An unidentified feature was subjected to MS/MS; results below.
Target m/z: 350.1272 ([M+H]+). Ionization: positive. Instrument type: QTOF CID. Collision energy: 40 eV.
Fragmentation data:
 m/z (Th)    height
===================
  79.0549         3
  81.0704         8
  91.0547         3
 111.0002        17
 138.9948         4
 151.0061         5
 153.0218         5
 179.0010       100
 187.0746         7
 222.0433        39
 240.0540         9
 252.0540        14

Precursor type [M+H]+; M(neutral) = 350.1272 - 1.0073 = 349.1199 Da.
Taking C17H20ClN3O3 from the 83 candidates at 10 ppm (+1.7 ppm error, RDBE 9).
Reading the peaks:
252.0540 C11H11ClN3O2+, loss of C6H10O
240.0540 C10H11ClN3O2+, loss of C7H10O
222.0433 C10H9ClN3O+, loss of C7H12O2
179.0010 C8H4ClN2O+, loss of C9H17NO2
111.0002 C6H4Cl+, loss of C11H17N3O3
Parts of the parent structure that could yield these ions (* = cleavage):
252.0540 *CN(CCO*)c1nnc(-c2cccc(Cl)c2)o1
240.0540 *OCCN(*)c1nnc(-c2cccc(Cl)c2)o1
179.0010 *c1nnc(-c2cccc(Cl)c2)o1
111.0002 *c1cccc(Cl)c1
Compound: Clc1cccc(-c2nnc(N3CCOC4(CCOCC4)CC3)o2)c1; Formula: C17H20ClN3O3
